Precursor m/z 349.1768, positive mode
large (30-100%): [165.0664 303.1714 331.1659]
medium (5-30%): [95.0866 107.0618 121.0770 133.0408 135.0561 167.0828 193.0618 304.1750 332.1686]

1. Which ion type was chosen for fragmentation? [M+H]+
2. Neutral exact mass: 348.1685
3. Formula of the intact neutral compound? C18H24N2O5
4. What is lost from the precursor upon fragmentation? H2O (water) to 331.1659; CH2O2 (formic acid (or H2O + CO)) to 303.1714
5. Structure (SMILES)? COC(=O)Nc1ccc(NC(=O)CC2(C(=O)O)CCCCCC2)cc1
6. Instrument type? Bruker timsTOF Pro 2
7. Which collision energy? stepped 20/40/60 eV
8. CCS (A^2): 269.9
